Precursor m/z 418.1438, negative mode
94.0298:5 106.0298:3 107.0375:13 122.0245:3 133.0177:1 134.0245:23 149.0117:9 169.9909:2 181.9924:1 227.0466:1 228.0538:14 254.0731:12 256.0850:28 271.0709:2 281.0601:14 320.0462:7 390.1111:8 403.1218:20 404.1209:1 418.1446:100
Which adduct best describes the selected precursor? [M-H]-
Exact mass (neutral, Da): 419.1515
Assigned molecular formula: C20H25N3O5S
Which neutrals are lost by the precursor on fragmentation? CH3 (a methyl radical) to 403.1218, C2H4 (ethylene) to 390.1111
Detected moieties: amide, methoxy, sulfonamide, benzene ring, pyridine, piperidine
Translate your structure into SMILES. CCOc1ncccc1C(=O)Nc1ccc(OC)c(S(=O)(=O)N2CCCCC2)c1
MS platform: Bruker timsTOF Pro 2
Collision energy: stepped 20/40/60 eV
Collision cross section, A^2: 203.4
